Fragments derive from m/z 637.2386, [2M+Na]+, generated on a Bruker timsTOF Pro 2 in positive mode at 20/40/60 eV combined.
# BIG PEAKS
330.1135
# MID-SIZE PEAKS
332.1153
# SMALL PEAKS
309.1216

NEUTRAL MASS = 307.1242
FORMULA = C16H21NO3S
RDBE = 7
